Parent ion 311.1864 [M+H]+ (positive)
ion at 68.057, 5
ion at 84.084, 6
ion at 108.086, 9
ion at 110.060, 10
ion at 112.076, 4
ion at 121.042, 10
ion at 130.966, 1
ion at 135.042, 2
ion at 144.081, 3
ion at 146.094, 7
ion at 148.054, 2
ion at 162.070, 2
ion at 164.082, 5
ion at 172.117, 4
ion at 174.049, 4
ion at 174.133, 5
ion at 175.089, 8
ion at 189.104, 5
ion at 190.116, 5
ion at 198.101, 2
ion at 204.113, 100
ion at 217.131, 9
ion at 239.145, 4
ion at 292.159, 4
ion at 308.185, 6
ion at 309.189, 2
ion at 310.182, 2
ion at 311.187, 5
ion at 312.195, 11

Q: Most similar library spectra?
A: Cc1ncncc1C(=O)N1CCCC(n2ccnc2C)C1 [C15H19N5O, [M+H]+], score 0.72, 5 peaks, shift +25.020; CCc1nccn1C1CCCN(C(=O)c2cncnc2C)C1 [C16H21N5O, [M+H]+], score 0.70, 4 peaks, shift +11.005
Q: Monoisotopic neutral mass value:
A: 310.1794
Q: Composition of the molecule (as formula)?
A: C18H22N4O
Q: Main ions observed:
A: 204.113 C11H14N3O+, 175.089 C10H11N2O+, 110.060 C6H8NO+
Q: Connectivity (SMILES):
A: CN(c1ccccc1)C1CCN(C(=O)Nc2ccncc2)CC1
Q: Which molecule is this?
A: 4-[methyl(phenyl)amino]-N-(pyridin-4-yl)piperidine-1-carboxamide
Q: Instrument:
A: Bruker timsTOF Pro 2
Q: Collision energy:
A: 20 eV
Q: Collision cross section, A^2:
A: 172.0
